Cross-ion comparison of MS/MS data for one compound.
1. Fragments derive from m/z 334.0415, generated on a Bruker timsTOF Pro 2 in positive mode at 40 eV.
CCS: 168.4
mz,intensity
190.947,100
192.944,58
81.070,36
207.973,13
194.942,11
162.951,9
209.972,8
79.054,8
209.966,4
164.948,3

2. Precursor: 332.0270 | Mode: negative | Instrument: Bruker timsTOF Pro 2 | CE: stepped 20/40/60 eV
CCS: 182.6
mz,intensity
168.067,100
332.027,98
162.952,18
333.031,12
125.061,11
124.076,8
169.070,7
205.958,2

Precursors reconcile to 333.0342 from 334.0415 as [M+H]+, 333.0343 from 332.0270 as [M-H]-.
1. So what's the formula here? C14H14Cl2FNO3
2. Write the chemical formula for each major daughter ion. from the [M+H]+ precursor, 207.973 C7H5Cl2FNO+, 190.947 C7H2Cl2FO+, 162.951 C6H2Cl2F+, 81.070 C6H9+, 79.054 C6H7+
3. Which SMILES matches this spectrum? O=C(NC1CCC(C(=O)O)CC1)c1cc(F)c(Cl)cc1Cl
4. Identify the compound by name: 4-(2,4-dichloro-5-fluorobenzamido)cyclohexane-1-carboxylic acid
